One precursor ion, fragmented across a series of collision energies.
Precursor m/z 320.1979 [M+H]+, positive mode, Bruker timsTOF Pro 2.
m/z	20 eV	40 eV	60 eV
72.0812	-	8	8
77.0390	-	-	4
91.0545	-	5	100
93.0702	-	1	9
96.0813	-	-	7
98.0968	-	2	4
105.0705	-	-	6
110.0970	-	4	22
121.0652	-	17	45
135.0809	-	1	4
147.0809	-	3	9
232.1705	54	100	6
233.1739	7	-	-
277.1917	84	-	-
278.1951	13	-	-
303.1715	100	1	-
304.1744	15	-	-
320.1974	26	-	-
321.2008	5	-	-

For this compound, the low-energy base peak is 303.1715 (C17H23N2O3+) and the high-energy base peak is 91.0545 (C7H7+).
fragments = 303.1715 C17H23N2O3+, 277.1917 C16H25N2O2+, 232.1705 C15H22NO+, 121.0652 C8H9O+, 110.0970 C7H12N+, 91.0545 C7H7+
formula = C17H25N3O3
smiles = c1(CC2CCCN(C(C)C(=O)NC(N)=O)C2)ccccc1OC
